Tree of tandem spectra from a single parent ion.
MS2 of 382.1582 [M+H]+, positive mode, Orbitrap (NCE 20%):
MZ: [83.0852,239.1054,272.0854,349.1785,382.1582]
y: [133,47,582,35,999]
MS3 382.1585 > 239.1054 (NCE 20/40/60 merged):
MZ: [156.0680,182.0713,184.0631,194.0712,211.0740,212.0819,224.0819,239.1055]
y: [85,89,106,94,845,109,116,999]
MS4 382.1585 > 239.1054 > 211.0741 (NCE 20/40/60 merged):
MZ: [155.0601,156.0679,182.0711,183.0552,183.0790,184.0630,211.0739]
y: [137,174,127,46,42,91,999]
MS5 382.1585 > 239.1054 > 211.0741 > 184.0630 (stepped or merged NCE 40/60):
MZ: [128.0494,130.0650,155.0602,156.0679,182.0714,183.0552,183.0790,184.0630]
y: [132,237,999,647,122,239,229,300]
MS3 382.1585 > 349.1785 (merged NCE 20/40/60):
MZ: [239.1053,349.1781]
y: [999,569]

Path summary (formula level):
C21H24N3O2S+ -(C7H11OS)-> C14H13N3O+ -(C2H4)-> C12H9N3O+ -(CHN)-> C11H8N2O+
C21H24N3O2S+ -(HS)-> C21H23N3O2+
{"formula": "C21H23N3O2S", "smiles": "CCN1C(=O)c2cccnc2Sc2cc(NC(=O)C3CCCCC3)ccc21", "name": "N-(6-ETHYL-5-OXO-5,6-DIHYDROPYRIDO[2,3-B][1,5]BENZOTHIAZEPIN-9-YL)CYCLOHEXANECARBOXAMIDE"}
